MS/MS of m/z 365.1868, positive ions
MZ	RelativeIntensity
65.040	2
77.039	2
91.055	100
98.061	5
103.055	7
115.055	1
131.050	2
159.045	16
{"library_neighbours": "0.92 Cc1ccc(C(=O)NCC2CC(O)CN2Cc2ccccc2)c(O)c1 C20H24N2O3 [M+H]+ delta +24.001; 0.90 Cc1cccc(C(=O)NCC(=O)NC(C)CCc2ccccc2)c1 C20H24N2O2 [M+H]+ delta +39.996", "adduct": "[M+H]+", "neutral_mass": "364.1787", "formula": "C22H24N2O3", "fragments": "159.045 C10H7O2+; 103.055 C8H7+; 98.061 C5H8NO+; 91.055 C7H7+", "groups": "amide, tertiary amine, benzene ring, morpholine, furan", "smiles": "C(NC(=O)c1oc2ccccc2c1C)C1CN(Cc2ccccc2)CCO1", "instrument": "Bruker timsTOF Pro 2", "collision_energy": "60 eV", "ccs": "195.1"}
